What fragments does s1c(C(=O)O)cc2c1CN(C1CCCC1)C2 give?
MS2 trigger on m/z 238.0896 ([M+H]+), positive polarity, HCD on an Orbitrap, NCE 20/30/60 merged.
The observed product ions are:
41.0384=3% / 44.9792=3% / 65.0383=6% / 67.0539=6% / 69.0696=8% / 84.0806=8% / 95.0489=4% / 99.0261=12% / 109.0105=3% / 111.0261=5% / 125.0054=3% / 127.0211=13% / 137.0056=3% / 143.0160=5% / 155.0159=100% / 170.0270=4% / 238.0894=26%
